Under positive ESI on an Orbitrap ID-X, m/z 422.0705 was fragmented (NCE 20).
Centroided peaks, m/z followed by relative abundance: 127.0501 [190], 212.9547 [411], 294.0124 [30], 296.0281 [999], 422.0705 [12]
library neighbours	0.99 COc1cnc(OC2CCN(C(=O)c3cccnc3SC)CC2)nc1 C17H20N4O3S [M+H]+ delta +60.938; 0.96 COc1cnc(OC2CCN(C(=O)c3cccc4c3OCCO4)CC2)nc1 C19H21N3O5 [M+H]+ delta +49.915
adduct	[M+H]+
formula	C18H20BrN3O4
smiles	COc1cnc(OC2CCN(C(=O)c3cc(OC)ccc3Br)CC2)nc1
name	2-{[1-(2-bromo-5-methoxybenzoyl)piperidin-4-yl]oxy}-5-methoxypyrimidine
